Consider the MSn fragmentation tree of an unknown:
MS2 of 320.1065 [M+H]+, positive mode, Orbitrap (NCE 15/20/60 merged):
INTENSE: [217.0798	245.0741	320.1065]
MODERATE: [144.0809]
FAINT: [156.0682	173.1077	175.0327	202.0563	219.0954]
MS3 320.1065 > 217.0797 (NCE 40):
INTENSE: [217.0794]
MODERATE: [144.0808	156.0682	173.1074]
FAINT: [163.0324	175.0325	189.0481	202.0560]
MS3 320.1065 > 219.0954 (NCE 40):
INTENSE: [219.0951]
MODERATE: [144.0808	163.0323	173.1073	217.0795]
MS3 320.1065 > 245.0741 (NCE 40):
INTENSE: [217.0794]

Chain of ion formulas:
C15H18N3O3S+ -(C3H5NO3)-> C12H13N2S+
C15H18N3O3S+ -(C3H3NO3)-> C12H15N2S+
C15H18N3O3S+ -(C2H5NO2)-> C13H13N2OS+
Formula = C15H17N3O3S
Smiles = N#Cc1cc2c(nc1SCC(=O)NCC(=O)O)CCCCC2
Name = ({[(3-cyano-6,7,8,9-tetrahydro-5H-cyclohepta[b]pyridin-2-yl)sulfanyl]acetyl}amino)acetic acid
